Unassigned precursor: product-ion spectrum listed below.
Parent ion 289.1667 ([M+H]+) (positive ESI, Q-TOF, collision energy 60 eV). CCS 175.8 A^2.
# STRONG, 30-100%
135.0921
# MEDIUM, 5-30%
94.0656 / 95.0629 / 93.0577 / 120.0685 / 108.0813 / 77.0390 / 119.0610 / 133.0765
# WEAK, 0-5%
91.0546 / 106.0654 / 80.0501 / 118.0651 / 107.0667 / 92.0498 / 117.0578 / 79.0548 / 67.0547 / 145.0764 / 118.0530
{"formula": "C15H20N4O2", "groups": "amide, lactam, pyrazole", "smiles": "Cn1ncc2c1CC(C(=O)N1CC(=O)N(C3CC3)C1)CC2"}
